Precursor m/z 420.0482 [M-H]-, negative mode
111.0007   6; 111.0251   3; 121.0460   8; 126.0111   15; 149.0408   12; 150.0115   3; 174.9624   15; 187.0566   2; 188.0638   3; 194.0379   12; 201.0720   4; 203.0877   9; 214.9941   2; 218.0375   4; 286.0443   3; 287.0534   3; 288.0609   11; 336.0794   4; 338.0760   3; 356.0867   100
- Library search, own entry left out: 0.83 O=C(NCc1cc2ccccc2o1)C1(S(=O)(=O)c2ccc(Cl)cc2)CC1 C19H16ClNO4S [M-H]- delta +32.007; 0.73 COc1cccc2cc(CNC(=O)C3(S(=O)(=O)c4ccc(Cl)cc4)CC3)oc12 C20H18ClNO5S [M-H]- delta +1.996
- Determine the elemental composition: C20H17ClFNO4S
- Top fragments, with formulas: 174.9624 C6H4ClO2S-, 149.0408 C9H6FO-, 121.0460 C8H6F-
- Present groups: amide; sulfone; benzene ring; furan; aryl fluoride; aryl chloride
- Structure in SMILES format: Cc1c(CNC(=O)C2(S(=O)(=O)c3ccc(Cl)cc3)CC2)oc2ccc(F)cc12
- Chemical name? 1-(4-chlorobenzenesulfonyl)-N-[(5-fluoro-3-methyl-1-benzofuran-2-yl)methyl]cyclopropane-1-carboxamide
- Which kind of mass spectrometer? Bruker timsTOF Pro 2
- CE: stepped 20/40/60 eV
- CCS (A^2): 193.3
